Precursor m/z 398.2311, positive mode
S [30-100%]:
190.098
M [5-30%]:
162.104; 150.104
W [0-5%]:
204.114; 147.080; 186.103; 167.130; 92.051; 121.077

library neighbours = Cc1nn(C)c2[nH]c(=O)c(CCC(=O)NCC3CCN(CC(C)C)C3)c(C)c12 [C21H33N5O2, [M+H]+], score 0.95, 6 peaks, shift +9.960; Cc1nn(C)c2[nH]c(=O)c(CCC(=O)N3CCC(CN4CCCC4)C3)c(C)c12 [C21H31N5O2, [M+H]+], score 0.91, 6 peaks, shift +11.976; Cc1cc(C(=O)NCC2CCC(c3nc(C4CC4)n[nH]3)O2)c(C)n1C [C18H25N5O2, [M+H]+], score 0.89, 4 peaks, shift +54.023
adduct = [M+H]+
formula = C20H27N7O2
fragments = 204.114 C11H14N3O+, 190.098 C10H12N3O+, 162.104 C9H12N3+, 150.104 C8H12N3+
smiles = C(=O)(CCc1c(C)c2c(C)nn(C)c2[nH]c1=O)NCc1cc(C)nc(N(C)C)n1
instrument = Bruker timsTOF Pro 2
collision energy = 60 eV
ccs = 201.6
